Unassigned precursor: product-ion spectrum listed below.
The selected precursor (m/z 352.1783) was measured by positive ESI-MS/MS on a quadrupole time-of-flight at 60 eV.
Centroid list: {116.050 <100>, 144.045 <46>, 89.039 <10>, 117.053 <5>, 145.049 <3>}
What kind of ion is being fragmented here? [M+H]+. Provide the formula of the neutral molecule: C19H21N5O2. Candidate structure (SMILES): N1(C(=O)c2ccc3cc[nH]c3c2)CC(OC)CC1c1nc(C2CC2)n[nH]1.
